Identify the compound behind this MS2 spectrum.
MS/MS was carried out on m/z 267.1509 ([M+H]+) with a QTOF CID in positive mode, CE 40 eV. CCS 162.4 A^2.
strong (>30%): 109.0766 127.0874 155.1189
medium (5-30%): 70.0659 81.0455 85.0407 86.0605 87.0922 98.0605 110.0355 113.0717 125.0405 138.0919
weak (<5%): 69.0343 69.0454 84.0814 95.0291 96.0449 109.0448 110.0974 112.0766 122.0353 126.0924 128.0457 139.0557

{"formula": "C14H19FN2O2", "groups": "amide, primary amine, benzene ring, pyrrolidine, aryl fluoride", "smiles": "NC1CCN(C(=O)CCCOc2ccc(F)cc2)C1"}
